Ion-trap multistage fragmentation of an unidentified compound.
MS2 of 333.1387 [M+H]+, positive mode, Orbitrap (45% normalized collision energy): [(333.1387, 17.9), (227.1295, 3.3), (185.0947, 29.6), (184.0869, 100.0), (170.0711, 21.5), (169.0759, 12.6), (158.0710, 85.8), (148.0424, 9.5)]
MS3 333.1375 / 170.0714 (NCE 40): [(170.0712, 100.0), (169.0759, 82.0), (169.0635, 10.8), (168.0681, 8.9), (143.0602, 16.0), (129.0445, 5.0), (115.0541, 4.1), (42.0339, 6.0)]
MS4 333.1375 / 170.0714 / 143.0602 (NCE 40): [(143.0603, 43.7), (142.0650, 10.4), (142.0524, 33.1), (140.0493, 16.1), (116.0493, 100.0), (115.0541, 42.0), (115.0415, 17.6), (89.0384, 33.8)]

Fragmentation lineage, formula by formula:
C16H21N4O2S+, minus C6H13NO2S gives C10H8N3+, minus CHN gives C9H7N2+
Q: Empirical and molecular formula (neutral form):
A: C16H20N4O2S
Q: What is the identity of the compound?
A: N-methyl-N-{[1-(quinazolin-4-yl)azetidin-3-yl]methyl}cyclopropanesulfonamide
Q: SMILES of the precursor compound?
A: CN(CC1CN(c2ncnc3ccccc23)C1)S(=O)(=O)C1CC1
